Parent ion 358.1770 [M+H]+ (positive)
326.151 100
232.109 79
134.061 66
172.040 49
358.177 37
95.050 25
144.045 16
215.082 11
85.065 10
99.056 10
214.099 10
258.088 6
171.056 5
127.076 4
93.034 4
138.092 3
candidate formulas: C16H24FN3O5 (-0.8 ppm), C11H25ClFN7O3 (+1.6 ppm), C19H23N3O4 (+2.4 ppm), C10H28N7O3PS (-4.1 ppm), C14H29F2N3OS2 (-6.4 ppm); 53 CHNOPSFCl formulas within 10 ppm
formula: C19H23N3O4
fragments: 326.151 C18H20N3O3+, 232.109 C12H14N3O2+, 134.061 C8H8NO+
smiles: COC1(CC(=O)N2CCNC(=O)C2Cc2nc3ccccc3o2)CCC1
instrument: Bruker timsTOF Pro 2
collision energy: stepped 20/40/60 eV
ccs: 184.5
